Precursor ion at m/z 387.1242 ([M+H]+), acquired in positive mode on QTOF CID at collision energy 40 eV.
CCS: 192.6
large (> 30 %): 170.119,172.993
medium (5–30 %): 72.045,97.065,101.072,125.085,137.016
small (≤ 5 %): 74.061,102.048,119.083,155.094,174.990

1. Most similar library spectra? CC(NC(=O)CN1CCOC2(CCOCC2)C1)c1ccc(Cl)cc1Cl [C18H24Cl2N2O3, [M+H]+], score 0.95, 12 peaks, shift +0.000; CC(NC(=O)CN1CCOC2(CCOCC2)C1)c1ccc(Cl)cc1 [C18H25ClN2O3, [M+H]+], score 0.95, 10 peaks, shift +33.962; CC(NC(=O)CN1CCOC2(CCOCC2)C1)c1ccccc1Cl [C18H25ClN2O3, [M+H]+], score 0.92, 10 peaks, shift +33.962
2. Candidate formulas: C18H24Cl2N2O3 (+1.4 ppm), C14H24F2N2O4S2 (+6.1 ppm), C11H20ClF5N4O3 (+6.5 ppm), C16H17F3N4O4 (-8.5 ppm), C12H23ClN4O8 (-9.1 ppm); 148 CHNOPSFCl formulas within 10 ppm
3. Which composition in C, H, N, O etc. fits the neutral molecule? C18H24Cl2N2O3
4. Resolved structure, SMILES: Clc1ccc(C(C)NC(=O)CN2CCOC3(CCOCC3)C2)cc1Cl
